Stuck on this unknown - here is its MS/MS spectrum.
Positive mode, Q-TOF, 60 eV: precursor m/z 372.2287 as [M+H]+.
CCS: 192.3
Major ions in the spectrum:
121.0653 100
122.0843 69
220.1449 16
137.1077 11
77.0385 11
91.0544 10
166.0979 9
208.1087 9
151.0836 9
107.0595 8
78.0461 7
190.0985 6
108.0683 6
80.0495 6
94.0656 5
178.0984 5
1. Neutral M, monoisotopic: 371.2209
2. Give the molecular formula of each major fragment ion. 220.1449 C12H18N3O+; 122.0843 C7H10N2+; 121.0653 C8H9O+; 91.0544 C7H7+; 77.0385 C6H5+
3. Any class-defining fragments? 121.0653 = methoxybenzyl; 91.0544 = benzyl/tropylium; 77.0385 = phenyl
4. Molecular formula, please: C21H29N3O3
5. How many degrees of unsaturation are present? 9
6. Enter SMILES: n1ccc(C(=O)N(Cc2ccc(OC)cc2)C(CO)C(C)C)cc1N(C)C
7. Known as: 2-(dimethylamino)-N-[(2S)-1-hydroxy-3-methylbutan-2-yl]-N-[(4-methoxyphenyl)methyl]pyridine-4-carboxamide
